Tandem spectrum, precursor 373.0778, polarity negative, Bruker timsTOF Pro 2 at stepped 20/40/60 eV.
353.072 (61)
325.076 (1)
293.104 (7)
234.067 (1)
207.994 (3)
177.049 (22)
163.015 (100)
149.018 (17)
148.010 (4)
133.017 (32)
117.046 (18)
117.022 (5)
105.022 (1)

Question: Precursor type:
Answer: [M-H]-
Question: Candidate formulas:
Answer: C17H15FN4O3S (+0.5 ppm), C11H16FN8O2PS (+3.3 ppm), C13H16F5N2O3P (+8.6 ppm), C12H13F3N8OS (-9.2 ppm); 158 CHNOPSFCl formulas within 10 ppm
Question: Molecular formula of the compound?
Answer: C17H15FN4O3S
Question: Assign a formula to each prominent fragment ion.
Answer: 353.072 C17H13N4O3S-, 207.994 C8H4N2O3S-, 177.049 C9H9N2S-, 163.015 C7H3N2O3-, 149.018 C7H5N2S-, 117.046 C7H5N2-
Question: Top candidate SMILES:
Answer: CCn1c(SCC(=O)Nc2cc([N+](=O)[O-])ccc2F)nc2ccccc21
